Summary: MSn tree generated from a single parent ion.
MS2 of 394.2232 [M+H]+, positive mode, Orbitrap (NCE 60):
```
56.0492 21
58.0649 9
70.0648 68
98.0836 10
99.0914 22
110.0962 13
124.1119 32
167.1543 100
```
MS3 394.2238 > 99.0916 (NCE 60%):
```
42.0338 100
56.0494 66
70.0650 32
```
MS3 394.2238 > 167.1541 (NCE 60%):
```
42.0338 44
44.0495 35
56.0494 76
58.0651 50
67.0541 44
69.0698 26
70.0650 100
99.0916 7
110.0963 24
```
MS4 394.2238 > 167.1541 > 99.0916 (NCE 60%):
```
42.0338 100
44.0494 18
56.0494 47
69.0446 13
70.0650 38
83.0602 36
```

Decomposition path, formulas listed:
C22H28N5O2+ -(C17H17N3O2)-> C5H11N2+
C22H28N5O2+ -(C12H9N3O2)-> C10H19N2+ -(C5H8)-> C5H11N2+
Q: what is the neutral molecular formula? C22H27N5O2. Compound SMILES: Cc1onc(-c2ccccc2)c1-c1nnc(CN2CCN(C3CCCC3)CC2)o1. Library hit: 1-cyclopentyl-4-{[5-(5-methyl-3-phenyl-1,2-oxazol-4-yl)-1,3,4-oxadiazol-2-yl]methyl}piperazine.
